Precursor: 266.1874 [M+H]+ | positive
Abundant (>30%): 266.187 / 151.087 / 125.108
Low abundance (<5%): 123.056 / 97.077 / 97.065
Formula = C14H23N3O2
Precursor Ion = C14H24N3O2+
Smiles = C(C)n1nc(C)c(C(=O)NCC2CCCOC2)c1C
Instrument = Bruker timsTOF Pro 2
Collision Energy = 20 eV
Ccs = 166.6
